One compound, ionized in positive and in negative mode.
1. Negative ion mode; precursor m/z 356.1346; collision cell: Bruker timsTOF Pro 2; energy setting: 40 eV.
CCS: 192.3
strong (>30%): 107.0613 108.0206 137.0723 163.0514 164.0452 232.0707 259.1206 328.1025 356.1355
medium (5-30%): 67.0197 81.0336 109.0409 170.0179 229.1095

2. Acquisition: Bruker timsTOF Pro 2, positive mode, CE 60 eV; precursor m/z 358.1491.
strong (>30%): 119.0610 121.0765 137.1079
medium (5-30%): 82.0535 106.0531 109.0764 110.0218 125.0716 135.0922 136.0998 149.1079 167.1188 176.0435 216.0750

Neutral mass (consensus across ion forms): 357.1419 from 356.1346 as [M-H]-, 357.1418 from 358.1491 as [M+H]+
1. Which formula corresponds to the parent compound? C15H18F3N5O2
2. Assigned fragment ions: from the [M-H]- precursor, 328.1025 C13H13F3N5O2-, 232.0707 C9H9F3N3O-, 163.0514 C8H7N2O2-, 108.0206 C4H2N3O-, 107.0613 C6H7N2-
3. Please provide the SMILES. CCn1ccnc1C1OCCC1C(=O)Nc1cnn(CC(F)(F)F)c1
